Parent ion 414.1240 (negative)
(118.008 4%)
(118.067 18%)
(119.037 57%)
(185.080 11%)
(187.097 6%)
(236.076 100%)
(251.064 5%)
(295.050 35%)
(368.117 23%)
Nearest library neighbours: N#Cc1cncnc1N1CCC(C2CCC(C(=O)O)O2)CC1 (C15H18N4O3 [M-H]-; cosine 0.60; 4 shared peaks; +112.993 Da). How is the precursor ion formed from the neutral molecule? [M+HCOO]-. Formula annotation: C18H19N5O2S. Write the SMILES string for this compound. N#Cc1ccc(N2CCCC(S(=O)(=O)N3CCc4ccccc43)C2)nn1. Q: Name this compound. 6-[3-(2,3-dihydro-1H-indole-1-sulfonyl)piperidin-1-yl]pyridazine-3-carbonitrile. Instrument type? Bruker timsTOF Pro 2. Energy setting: 20 eV. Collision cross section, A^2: 190.1.
